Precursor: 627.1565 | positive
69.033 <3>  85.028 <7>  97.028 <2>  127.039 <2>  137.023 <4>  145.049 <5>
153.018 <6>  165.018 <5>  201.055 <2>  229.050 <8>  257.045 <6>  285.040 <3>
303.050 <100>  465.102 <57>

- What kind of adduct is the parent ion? [M+H]+
- Formulas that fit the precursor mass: C27H30O17 (+1.5 ppm), C32H27ClN6O4S (-1.7 ppm), C19H31N8O12PS (-4.4 ppm); 553 CHNOPSFCl formulas within 5 ppm
- What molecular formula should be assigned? C27H30O17
- Assign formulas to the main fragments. 465.102 C21H21O12+, 303.050 C15H11O7+, 85.028 C4H5O2+
- Likely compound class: Flavonoids / Flavonoid glycosides
- Biosynthetic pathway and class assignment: Shikimates and Phenylpropanoids; Flavonoids; Flavonols
- Which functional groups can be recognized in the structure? phenol, alcohol, glycoside, benzene ring
- Structure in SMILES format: O=c1c(OC2OC(CO)C(O)C(O)C2O)c(-c2ccc(OC3OC(CO)C(O)C(O)C3O)c(O)c2)oc2cc(O)cc(O)c12
- Proper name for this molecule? Quercetin 3,4'-diglucoside
- Known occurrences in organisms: Crocus antalyensis, Allium cepa, among others
- Instrument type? Orbitrap ID-X
- CE: NCE 15/20/60 merged
